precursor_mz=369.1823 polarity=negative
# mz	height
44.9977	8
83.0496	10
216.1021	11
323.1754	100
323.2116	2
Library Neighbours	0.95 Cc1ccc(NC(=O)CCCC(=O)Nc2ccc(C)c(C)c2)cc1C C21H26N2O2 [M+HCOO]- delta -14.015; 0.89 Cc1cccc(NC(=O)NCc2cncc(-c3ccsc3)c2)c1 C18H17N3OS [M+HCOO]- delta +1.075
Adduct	[M+HCOO]-
Candidate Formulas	C20H24N2O2 (+1.0 ppm), C15H27F3N2S (-1.9 ppm), C17H28ClF3 (+2.9 ppm); 15 CHNOPSFCl formulas within 5 ppm
Formula	C20H24N2O2
Precursor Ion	C21H25N2O4-
Fragments	323.1754 C20H23N2O2-; 216.1021 C13H14NO2-; 83.0496 C5H7O-
Smiles	Cc1cccc(NC(=O)CCCCC(=O)Nc2cccc(C)c2)c1
Instrument	Orbitrap ID-X
Collision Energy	NCE 20
